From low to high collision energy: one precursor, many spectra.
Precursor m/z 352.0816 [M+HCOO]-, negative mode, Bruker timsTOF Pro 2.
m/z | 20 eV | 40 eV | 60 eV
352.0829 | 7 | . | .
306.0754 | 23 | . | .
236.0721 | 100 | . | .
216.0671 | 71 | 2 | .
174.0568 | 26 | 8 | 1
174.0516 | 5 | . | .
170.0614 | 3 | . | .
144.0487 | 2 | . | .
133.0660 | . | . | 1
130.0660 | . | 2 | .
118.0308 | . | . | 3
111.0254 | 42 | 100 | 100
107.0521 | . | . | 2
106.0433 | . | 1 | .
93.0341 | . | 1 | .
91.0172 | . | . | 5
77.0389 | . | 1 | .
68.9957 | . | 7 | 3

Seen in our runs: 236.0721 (C12H11FNO3-) tops the low-energy scan, 111.0254 (C6H4FO-) tops the high-energy scan.
{"fragments": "306.0754 C13H12F4NO3-, 236.0721 C12H11FNO3-, 216.0671 C12H10NO3-, 174.0568 C7H9FNO3-, 111.0254 C6H4FO-", "formula": "C13H13F4NO3", "smiles": "O=C(COc1ccccc1F)N1CCC(O)(C(F)(F)F)C1"}
